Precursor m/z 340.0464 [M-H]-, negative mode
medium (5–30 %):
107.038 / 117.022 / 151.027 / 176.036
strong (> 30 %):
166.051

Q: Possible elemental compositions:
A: C15H13F2NO4S (+1.0 ppm), C9H16Cl2F3N3O3 (+4.7 ppm), C12H21Cl2N3S2 (-5.0 ppm), C8H13F5N3O4P (-7.9 ppm), C8H14F3NO10 (-9.7 ppm); 98 CHNOPSFCl formulas within 10 ppm
Q: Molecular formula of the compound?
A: C15H13F2NO4S
Q: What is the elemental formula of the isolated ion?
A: C15H12F2NO4S-
Q: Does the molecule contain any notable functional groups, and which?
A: ester; amide; methoxy; benzene ring; thiophene
Q: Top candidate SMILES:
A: COC(=O)c1ccc(NC(=O)Cc2ccsc2)c(OC(F)F)c1
Q: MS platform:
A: Bruker timsTOF Pro 2
Q: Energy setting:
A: 40 eV
Q: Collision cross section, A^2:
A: 176.2
